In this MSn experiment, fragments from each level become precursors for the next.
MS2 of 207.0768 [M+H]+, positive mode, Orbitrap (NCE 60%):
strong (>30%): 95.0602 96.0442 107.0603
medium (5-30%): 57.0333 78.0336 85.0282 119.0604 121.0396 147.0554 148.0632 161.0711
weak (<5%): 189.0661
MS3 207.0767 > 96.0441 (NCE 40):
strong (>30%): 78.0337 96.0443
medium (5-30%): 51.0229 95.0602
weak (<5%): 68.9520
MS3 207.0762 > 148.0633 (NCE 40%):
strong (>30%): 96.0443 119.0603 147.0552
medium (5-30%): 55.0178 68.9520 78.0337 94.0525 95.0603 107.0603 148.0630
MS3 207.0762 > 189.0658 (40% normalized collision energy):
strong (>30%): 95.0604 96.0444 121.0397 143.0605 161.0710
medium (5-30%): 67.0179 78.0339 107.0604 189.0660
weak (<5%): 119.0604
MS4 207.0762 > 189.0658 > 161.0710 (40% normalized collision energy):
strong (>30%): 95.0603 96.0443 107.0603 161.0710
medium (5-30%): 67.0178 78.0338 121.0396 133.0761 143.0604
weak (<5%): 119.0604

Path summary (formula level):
C10H11N2O3+ -(C5H5NO2)-> C5H6NO+
C10H11N2O3+ -(C2H3O2)-> C8H8N2O+
C10H11N2O3+ -(H2O)-> C10H9N2O2+ -(CO)-> C9H9N2O+
formula: C10H10N2O3
smiles: CC1(C(=O)O)CC(=O)N=C2C=CC=CN21
